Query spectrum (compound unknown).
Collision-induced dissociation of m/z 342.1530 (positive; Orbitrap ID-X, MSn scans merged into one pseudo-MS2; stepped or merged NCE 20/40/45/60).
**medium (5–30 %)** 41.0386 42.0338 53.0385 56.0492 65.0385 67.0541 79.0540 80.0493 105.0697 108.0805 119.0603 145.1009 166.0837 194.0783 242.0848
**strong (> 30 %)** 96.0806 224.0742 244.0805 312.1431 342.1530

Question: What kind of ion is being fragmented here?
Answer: [M+H]+
Question: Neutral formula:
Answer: C15H18F3N5O
Question: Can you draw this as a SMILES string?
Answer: Cc1c(N2CCC3(CCO3)CC2)nn2c(C(F)(F)F)nnc2c1C
Question: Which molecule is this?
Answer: 7-[7,8-dimethyl-3-(trifluoromethyl)-[1,2,4]triazolo[4,3-b]pyridazin-6-yl]-1-oxa-7-azaspiro[3.5]nonane
